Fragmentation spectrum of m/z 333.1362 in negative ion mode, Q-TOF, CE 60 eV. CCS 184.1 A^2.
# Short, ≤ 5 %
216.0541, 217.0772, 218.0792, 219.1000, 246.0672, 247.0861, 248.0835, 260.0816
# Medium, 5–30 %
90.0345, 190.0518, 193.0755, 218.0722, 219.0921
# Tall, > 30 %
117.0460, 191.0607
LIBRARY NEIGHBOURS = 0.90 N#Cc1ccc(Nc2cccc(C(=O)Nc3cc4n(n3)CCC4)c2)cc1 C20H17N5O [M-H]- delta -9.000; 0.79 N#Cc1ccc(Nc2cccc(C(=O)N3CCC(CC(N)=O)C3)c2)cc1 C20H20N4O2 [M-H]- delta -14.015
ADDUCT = [M-H]-
NEUTRAL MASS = 334.1430
FORMULA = C19H18N4O2
FRAGMENTS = 219.0921 C15H11N2-; 193.0755 C13H9N2-; 191.0607 C13H7N2-; 117.0460 C7H5N2-; 90.0345 C6H4N-
GROUPS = amide; lactam; aniline nitrogen; nitrile; benzene ring; piperazine
SMILES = CC1C(=O)NCCN1C(=O)c1cccc(Nc2ccc(C#N)cc2)c1
NAME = 4-{[3-(2-methyl-3-oxopiperazine-1-carbonyl)phenyl]amino}benzonitrile
